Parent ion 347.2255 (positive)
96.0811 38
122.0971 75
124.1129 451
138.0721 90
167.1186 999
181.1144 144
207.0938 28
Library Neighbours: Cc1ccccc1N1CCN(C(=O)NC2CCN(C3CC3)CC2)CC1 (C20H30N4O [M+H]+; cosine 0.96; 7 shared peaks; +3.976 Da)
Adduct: [M+H]+
Neutral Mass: 346.2169
Candidate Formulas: C19H30N4S (-2.6 ppm), C19H27FN4O (+3.9 ppm), C14H27F5N4 (+7.6 ppm); 23 CHNOPSFCl formulas within 10 ppm
Formula: C19H27FN4O
Rdbe: 8
Smiles: O=C(NC1CCN(C2CC2)CC1)N1CCN(c2ccccc2F)CC1
Instrument: Bruker timsTOF Pro 2
Collision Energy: 40 eV
